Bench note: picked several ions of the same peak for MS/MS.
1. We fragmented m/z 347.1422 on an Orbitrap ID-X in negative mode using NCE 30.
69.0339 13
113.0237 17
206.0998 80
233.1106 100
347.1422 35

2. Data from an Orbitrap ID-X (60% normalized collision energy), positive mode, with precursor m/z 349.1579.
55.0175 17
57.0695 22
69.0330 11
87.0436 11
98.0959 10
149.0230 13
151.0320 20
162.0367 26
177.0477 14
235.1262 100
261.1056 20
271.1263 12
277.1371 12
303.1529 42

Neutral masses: 348.1495 from 347.1422 as [M-H]-, 348.1506 from 349.1579 as [M+H]+.
1. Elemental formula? C18H24N2O3S
2. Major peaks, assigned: from the [M+H]+ precursor, 303.1529 C17H23N2OS+, 235.1262 C13H19N2S+, 162.0367 C9H8NS+, 151.0320 C7H7N2S+, 57.0695 C4H9+
3. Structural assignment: C1Cc2c(sc(NC(=O)CCCC(=O)O)c2C#N)CC1C(C)(C)C
